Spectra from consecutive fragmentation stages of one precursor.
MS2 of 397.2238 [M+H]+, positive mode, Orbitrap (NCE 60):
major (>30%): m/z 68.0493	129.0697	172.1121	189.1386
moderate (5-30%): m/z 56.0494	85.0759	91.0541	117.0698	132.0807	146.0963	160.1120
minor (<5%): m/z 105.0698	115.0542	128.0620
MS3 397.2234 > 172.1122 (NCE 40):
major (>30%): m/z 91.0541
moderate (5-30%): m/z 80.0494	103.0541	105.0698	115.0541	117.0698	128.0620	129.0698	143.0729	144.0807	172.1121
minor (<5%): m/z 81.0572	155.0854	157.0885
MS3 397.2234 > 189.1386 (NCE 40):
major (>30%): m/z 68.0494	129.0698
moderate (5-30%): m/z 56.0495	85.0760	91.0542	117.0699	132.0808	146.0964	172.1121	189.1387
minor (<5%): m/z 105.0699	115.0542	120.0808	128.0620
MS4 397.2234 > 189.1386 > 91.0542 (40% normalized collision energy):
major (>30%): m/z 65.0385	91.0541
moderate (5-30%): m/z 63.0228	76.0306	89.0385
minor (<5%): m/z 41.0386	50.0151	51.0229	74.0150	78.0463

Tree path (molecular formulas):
C22H29N4O3+ -(C10H15N3O3)-> C12H14N+
C22H29N4O3+ -(C10H12N2O3)-> C12H17N2+ -(C5H10N2)-> C7H7+
Formula: C22H28N4O3
Smiles: CC(C(=O)N1CCN(C(=O)c2ccco2)CC1)N1CC(N)C(c2ccccc2)C1
